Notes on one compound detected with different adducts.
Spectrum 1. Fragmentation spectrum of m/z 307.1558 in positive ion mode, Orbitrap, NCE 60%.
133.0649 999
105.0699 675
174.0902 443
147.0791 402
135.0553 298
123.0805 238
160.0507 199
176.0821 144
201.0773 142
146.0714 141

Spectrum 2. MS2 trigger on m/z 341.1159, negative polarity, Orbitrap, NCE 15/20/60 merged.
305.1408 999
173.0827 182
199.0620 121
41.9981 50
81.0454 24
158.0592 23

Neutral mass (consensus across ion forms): 306.1485 from 307.1558 as [M+H]+; 306.1465 from 341.1159 as [M+Cl]-
1. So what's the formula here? C18H18N4O
2. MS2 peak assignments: from the [M+Cl]- precursor, 305.1408 C18H17N4O-; 199.0620 C10H7N4O-; 173.0827 C9H9N4-; 41.9981 CNO-
3. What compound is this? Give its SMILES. Cc1ccc(C)c(C(=O)Nc2ccc(-n3ccnc3C)nc2)c1
